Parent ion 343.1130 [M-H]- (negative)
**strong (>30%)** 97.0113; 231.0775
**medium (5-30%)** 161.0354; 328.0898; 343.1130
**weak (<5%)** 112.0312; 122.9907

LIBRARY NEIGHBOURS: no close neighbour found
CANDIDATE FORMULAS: C13H23F2O6P (+0.7 ppm), C18H20N2O3S (+2.4 ppm), C15H18F6O2 (-2.4 ppm), C15H19ClF2N4O (-3.7 ppm); 42 CHNOPSFCl formulas within 5 ppm
FORMULA: C18H20N2O3S
GROUPS: amide, lactam, benzene ring, thiophene
SMILES: CN1C(=O)C(C)(C)COc2ccc(NC(=O)Cc3cccs3)cc21
INSTRUMENT: Orbitrap ID-X
COLLISION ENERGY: NCE 30
